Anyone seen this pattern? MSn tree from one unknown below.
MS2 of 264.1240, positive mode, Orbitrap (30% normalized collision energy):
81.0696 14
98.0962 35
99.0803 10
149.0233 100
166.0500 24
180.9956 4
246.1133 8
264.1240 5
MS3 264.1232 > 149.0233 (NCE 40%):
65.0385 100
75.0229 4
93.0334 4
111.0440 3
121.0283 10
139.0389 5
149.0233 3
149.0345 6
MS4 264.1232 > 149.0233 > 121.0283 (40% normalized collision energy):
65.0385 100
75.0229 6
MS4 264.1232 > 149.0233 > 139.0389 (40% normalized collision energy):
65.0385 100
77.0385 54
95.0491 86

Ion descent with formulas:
C14H18NO4+ -(C6H13NO)-> C8H5O3+ -(CO)-> C7H5O2+
adduct: [M+H]+
formula: C14H17NO4
smiles: CC1(C)OCCC1NC(=O)c1ccc(C(=O)O)cc1
